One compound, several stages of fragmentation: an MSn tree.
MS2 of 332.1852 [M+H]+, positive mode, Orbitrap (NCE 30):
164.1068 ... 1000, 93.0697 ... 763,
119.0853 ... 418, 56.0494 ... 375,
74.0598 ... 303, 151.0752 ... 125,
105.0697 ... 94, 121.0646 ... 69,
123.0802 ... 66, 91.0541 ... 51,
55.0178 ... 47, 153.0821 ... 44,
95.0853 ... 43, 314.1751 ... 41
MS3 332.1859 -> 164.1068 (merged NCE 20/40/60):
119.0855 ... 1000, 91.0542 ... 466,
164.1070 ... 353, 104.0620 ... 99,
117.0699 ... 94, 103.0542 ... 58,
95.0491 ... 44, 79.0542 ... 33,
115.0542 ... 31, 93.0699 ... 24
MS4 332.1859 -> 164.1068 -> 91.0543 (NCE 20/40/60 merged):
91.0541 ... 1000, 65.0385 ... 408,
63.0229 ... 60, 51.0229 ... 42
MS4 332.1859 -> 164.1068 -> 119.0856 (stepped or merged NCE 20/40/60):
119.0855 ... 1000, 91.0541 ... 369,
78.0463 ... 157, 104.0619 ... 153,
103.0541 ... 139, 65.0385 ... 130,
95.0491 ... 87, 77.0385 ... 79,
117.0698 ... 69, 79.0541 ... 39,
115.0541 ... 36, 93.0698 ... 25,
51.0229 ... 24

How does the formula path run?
C19H26NO4+ -(C9H12O3)-> C10H14NO+ -(C3H7NO)-> C7H7+
C19H26NO4+ -(C9H12O3)-> C10H14NO+ -(CH3NO)-> C9H11+
Q: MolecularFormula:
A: C19H25NO4
Q: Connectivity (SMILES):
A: CCc1ccccc1CC(=O)NC1CCOC2(C1)CC(C(=O)O)C2
